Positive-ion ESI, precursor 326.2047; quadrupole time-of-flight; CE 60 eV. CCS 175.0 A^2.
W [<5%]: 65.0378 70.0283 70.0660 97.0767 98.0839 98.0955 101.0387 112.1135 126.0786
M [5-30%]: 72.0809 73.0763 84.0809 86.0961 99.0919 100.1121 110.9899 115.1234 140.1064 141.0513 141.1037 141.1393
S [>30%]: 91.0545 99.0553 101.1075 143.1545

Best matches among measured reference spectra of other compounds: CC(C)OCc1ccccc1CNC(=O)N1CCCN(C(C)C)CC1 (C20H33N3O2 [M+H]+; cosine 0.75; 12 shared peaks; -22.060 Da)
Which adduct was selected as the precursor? [M+H]+
Which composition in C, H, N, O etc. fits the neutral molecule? C17H25F2N3O
Which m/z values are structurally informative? 91.0545 = benzyl/tropylium
Output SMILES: CC(C)N1CCCN(C(=O)NC(c2ccccc2)C(F)F)CC1
